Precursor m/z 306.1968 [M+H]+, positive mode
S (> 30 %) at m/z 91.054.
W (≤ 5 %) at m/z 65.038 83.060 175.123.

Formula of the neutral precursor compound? C20H23N3
Formula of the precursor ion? C20H24N3+
Elucidated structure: N#CCC1CN(Cc2ccccc2)CCN1Cc1ccccc1
Which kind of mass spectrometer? Orbitrap ID-X
Energy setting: NCE 60%
